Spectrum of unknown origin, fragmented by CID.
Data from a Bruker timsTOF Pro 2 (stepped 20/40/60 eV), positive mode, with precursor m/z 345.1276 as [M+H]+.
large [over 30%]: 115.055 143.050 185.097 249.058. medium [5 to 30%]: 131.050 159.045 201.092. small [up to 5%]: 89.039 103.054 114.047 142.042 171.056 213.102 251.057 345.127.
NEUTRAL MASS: 344.1195
PRECURSOR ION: C18H21N2O3S+
FRAGMENTS: 249.058 C13H13O3S+, 185.097 C13H13O+, 143.050 C10H7O+, 142.042 C10H6O+, 115.055 C9H7+
FORMULA: C18H20N2O3S
RDBE: 10
GROUPS: benzene ring; pyrazole
SMILES: c1cc(S(=O)(=O)n2nc(C)cc2C)cc2ccc(OCCC)cc12
